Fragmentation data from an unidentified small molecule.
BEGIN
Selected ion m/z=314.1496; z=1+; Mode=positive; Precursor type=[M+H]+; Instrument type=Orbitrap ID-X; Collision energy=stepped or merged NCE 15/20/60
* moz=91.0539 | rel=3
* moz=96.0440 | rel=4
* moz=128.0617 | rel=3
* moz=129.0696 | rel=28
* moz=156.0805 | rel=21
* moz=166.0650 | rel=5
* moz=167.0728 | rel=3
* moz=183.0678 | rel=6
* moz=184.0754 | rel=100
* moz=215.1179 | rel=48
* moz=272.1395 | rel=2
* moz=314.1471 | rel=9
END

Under [M+H]+, neutral M equals 314.1496 - 1.0073 = 313.1423 Da.
Entry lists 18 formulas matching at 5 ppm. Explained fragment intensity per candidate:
C17H19N3O3 -1.0 ppm, 100%
C8H21FN7O3P -1.4 ppm, 95%
C11H20N7O2P +2.3 ppm, 100%
C10H16FN9O2 +3.9 ppm, 100%
Parsimony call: C17H19N3O3 (-1.0 ppm, RDBE 10) beats C11H20N7O2P, which covers the fragments equally but needs more heteroatom kinds.
Fragment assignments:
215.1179 C13H15N2O+, loss of C4H5NO2
184.0754 C12H10NO+, loss of C5H10N2O2
183.0678 C12H9NO+, loss of C5H11N2O2
166.0650 C12H8N+, loss of C5H12N2O3
156.0805 C11H10N+, loss of C6H10N2O3
96.0440 C5H6NO+, loss of C12H14N2O2
Interpreted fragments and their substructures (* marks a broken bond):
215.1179 *N(C)Cc1cccnc1Oc1ccccc1
184.0754 *Cc1cccnc1Oc1ccccc1
183.0678 *Cc1cccnc1Oc1ccccc1
96.0440 *Oc1ncccc1*
We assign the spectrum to 2-ACETAMIDO-N-METHYL-N-[(2-PHENOXYPYRIDIN-3-YL)METHYL]ACETAMIDE, formula C17H19N3O3, SMILES CC(=O)NCC(=O)N(C)Cc1cccnc1Oc1ccccc1.
